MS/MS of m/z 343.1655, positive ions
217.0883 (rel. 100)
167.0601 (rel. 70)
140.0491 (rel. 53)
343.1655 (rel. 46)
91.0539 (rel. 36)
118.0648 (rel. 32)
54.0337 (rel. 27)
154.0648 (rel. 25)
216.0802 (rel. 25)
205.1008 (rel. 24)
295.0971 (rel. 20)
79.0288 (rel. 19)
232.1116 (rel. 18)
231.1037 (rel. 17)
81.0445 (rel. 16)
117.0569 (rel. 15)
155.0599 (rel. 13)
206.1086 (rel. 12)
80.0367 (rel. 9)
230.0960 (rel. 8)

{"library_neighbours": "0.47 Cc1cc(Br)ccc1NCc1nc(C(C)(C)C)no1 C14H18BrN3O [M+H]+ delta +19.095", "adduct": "[M+H]+", "candidate_formulas": "C12H28ClN4O3P (-1.6 ppm), C13H28Cl2N4O2 (-2.1 ppm), C20H18N6 (-3.1 ppm), C17H27O5P (-4.1 ppm); 27 CHNOPSFCl formulas within 5 ppm", "formula": "C20H18N6", "fragments": "295.0971 C19H11N4+, 91.0539 C7H7+", "groups": "benzene ring", "smiles": "n1c(-c2ccc(C)cc2)c(-c2ccc(C)cc2)nc2c(N)nnc(N)c12", "instrument": "Orbitrap ID-X", "collision_energy": "NCE 75"}
